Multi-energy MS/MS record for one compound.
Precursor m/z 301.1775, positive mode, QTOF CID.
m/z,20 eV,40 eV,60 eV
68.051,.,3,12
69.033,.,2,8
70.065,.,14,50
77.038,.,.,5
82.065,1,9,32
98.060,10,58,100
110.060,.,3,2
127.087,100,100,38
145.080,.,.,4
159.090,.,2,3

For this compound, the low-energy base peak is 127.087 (C6H11N2O+) and the high-energy base peak is 98.060 (C5H8NO+).
Question: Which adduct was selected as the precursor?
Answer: [M+H]+
Question: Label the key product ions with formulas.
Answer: 127.087 C6H11N2O+; 98.060 C5H8NO+; 82.065 C5H8N+; 70.065 C4H8N+; 68.051 C4H6N+
Question: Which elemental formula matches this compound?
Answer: C15H20N6O
Question: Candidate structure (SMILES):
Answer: Cc1cccc(C)c1-n1nnnc1CN1CCC(C(N)=O)C1
